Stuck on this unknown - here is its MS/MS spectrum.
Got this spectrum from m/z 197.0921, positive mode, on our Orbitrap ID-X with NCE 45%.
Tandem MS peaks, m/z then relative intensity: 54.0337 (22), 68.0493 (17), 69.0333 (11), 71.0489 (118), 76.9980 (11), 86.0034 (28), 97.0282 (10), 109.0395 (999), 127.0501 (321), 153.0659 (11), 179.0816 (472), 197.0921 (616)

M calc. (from [M+H]+): 197.0921 - 1.0073 = 196.0848 Da
Within 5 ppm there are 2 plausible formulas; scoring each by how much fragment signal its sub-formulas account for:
C9H12N2O3 +0.2 ppm, 99%
C7H14F2N2S +1.3 ppm, 2%
The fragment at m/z 109.0395 argues against C7H14F2N2S, since only C9H12N2O3 gives a fit, namely C5H5N2O+.
The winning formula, C9H12N2O3, shows a +0.2 ppm deviation and RDBE 5.
Assign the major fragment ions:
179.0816 C9H11N2O2+, loss of water (H2O)
127.0501 C5H7N2O2+, loss of C4H6O
109.0395 C5H5N2O+, loss of C4H8O2
71.0489 C4H7O+, loss of C5H6N2O2
Solution: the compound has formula C9H12N2O3 and SMILES Cn1nc(C(=O)O)cc1C1CCCO1.
